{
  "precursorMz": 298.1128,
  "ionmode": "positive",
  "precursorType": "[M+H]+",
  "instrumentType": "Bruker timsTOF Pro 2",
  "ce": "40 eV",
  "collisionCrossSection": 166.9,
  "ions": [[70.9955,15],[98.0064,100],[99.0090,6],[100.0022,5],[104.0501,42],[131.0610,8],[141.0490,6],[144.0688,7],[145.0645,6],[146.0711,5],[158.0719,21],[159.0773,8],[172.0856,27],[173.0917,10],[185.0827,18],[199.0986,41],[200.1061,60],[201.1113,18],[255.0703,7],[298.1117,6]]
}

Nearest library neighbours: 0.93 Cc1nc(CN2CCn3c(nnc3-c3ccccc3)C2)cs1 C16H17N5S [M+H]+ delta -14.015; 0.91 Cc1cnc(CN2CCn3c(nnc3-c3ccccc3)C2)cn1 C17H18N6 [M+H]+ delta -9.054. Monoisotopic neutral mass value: 297.1048. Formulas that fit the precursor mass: C12H22ClFNO2P (-1.8 ppm), C9H14F3N5O3 (+2.2 ppm), C15H15N5S (+2.4 ppm); 33 CHNOPSFCl formulas within 10 ppm. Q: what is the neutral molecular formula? C15H15N5S. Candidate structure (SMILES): c1ccc(-c2nnc3n2CCN(Cc2cscn2)C3)cc1.
